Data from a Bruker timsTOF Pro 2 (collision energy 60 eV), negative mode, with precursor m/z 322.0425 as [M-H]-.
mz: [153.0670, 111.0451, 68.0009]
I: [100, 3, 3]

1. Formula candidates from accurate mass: C14H14ClN3O2S (+0.8 ppm), C12H13N5O2S2 (-4.0 ppm), C6H19Cl2N7S2 (-7.0 ppm), C13H11FN3O4P (+8.2 ppm); 85 CHNOPSFCl formulas within 10 ppm
2. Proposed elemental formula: C14H14ClN3O2S
3. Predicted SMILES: c1ccc(Cl)cc1-c1nsc(NC(=O)C2CCOCC2)n1
